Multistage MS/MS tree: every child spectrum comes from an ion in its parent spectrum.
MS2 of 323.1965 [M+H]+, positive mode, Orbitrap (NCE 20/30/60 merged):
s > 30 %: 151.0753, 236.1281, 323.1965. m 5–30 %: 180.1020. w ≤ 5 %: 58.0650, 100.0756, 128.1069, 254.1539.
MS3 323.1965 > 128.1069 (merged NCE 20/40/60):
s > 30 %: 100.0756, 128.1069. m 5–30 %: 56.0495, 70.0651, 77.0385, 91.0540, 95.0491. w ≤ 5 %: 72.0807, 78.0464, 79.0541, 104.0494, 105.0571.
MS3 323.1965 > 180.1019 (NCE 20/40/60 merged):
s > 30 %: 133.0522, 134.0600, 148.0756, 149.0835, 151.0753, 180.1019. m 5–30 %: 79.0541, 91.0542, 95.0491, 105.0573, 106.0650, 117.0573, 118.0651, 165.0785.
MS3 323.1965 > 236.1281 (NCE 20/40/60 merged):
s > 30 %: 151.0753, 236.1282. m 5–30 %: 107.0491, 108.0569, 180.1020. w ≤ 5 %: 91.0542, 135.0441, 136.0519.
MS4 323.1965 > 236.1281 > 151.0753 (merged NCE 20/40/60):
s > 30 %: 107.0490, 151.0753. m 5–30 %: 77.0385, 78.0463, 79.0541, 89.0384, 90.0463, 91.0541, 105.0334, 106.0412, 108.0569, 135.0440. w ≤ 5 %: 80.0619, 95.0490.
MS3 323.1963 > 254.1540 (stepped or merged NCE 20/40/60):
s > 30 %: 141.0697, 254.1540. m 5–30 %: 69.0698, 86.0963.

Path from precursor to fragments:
C17H27N2O4+ -(C10H13NO3)-> C7H14NO+
C17H27N2O4+ -(C7H13NO2)-> C10H14NO2+
C17H27N2O4+ -(C4H9NO)-> C13H18NO3+ -(C4H7NO)-> C9H11O2+
Composition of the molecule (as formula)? C17H26N2O4. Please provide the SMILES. COc1ccc(CC(=O)NCCCN2CCOCC2)cc1OC.
